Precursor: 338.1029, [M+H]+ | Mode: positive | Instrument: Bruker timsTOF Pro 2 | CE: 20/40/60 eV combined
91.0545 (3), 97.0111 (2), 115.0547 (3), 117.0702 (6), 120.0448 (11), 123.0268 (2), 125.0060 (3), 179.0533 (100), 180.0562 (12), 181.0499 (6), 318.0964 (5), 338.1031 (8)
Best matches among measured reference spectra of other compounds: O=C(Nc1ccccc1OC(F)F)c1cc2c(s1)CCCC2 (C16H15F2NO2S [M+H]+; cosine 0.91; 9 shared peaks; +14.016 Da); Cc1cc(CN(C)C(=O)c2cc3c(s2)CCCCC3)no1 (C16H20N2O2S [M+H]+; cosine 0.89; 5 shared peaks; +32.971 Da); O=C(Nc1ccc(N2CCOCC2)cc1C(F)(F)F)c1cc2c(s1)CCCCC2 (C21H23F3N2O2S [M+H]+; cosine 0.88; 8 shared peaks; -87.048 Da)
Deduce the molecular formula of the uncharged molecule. C17H17F2NO2S
Formula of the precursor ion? C17H18F2NO2S+
In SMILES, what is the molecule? O=C(Nc1ccccc1OC(F)F)c1cc2c(s1)CCCCC2
